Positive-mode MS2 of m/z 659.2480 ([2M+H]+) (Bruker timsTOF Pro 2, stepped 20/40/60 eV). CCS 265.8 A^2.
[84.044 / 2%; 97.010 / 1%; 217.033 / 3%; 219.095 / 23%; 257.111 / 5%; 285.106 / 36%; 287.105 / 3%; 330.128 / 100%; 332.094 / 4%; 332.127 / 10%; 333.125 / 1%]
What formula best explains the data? C17H19N3O2S
Formula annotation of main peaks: 285.106 C16H17N2OS+; 257.111 C15H17N2S+; 219.095 C12H15N2S+
What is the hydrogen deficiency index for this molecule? 10
What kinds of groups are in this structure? amide; lactam; benzene ring; thiazole
Structure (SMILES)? Cc1cccc(Cc2sc(NC(=O)C3CCC(=O)N3)nc2C)c1
